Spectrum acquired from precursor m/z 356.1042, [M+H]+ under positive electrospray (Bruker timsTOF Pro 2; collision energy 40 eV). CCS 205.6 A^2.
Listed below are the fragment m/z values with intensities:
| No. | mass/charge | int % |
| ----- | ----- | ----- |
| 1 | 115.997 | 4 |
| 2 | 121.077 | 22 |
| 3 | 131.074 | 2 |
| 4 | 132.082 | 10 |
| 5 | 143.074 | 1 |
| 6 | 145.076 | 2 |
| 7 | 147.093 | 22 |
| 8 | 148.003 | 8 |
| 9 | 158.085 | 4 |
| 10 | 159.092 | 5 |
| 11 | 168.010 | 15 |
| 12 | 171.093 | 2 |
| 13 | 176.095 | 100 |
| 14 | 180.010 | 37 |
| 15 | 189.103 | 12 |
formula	C16H16F3N3OS
smiles	O=C1CCCc2cc(NCc3cnc(CC(F)(F)F)s3)ccc2N1
name	7-({[2-(2,2,2-trifluoroethyl)-1,3-thiazol-5-yl]methyl}amino)-2,3,4,5-tetrahydro-1H-1-benzazepin-2-one
